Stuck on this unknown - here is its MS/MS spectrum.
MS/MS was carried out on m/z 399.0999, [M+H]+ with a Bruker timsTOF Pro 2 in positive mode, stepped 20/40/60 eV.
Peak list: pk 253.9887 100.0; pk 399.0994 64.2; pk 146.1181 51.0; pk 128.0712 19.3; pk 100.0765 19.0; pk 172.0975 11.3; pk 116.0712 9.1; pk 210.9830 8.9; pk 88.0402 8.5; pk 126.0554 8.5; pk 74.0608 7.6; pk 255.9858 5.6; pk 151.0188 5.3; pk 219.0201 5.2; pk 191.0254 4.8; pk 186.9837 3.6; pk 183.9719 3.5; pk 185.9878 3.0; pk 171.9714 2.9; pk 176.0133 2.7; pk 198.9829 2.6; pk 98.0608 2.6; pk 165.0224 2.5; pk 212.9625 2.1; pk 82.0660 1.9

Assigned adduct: [M+H]+. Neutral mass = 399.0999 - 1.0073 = 398.0926 Da.
Accurate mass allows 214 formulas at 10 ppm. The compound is C17H20Cl2N4O3 (+3.5 ppm, 9 rings plus double bonds).
With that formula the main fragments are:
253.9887 C10H6Cl2N3O+, loss of C7H15NO2
172.0975 C8H14NO3+, loss of C9H7Cl2N3
146.1181 C7H16NO2+, loss of C10H5Cl2N3O
128.0712 C6H10NO2+, loss of C11H11Cl2N3O
100.0765 C5H10NO+, loss of C12H11Cl2N3O2; methylene-morpholinium
Putative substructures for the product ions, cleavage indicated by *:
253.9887 *C(=O)Nc1ccn(-c2ccc(Cl)cc2Cl)n1
172.0975 *C(=O)N1CCOC(COCC)C1
146.1181 *N1CCOC(COCC)C1
100.0765 *CC1CN(*)CCO1
Annotation: CCOCC1CN(C(=O)Nc2ccn(-c3ccc(Cl)cc3Cl)n2)CCO1, C17H20Cl2N4O3
